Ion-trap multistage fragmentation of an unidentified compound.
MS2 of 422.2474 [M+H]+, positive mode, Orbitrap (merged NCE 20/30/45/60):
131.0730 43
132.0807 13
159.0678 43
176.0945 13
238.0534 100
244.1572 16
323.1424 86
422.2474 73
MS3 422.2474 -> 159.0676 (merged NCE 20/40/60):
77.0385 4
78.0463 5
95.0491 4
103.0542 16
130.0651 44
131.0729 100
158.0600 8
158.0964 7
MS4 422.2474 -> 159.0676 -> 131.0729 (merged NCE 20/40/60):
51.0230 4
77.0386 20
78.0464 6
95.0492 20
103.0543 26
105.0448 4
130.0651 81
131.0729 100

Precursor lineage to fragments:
C22H36N3O3S+ -(C12H27N2O2S)-> C10H9NO+ -(CO)-> C9H9N+
{"formula": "C22H35N3O3S", "smiles": "CC1CCN(C(CNC(=O)c2ccc3c(c2)CCCN3S(C)(=O)=O)C(C)C)CC1"}
